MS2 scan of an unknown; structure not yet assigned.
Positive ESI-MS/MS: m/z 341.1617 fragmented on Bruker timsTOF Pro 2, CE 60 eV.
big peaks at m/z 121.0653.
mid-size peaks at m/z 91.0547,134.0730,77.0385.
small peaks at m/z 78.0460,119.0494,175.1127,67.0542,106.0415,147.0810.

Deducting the [M+H]+ adduct from the precursor gives 341.1617 - 1.0073 = 340.1544 Da.
Of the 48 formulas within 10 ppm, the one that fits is C18H20N4O3 (+2.6 ppm, RDBE 11).
So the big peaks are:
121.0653 C8H9O+, loss of C10H12N4O2
91.0547 C7H7+, loss of C11H14N4O3
77.0385 C6H5+, loss of C12H16N4O3; phenyl
Rough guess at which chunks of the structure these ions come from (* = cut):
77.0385 *c1ccc(*)cc1
The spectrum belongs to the C18H20N4O3 compound COc1ccc(C2(c3nc(Cc4noc(C)n4)no3)CCCC2)cc1.
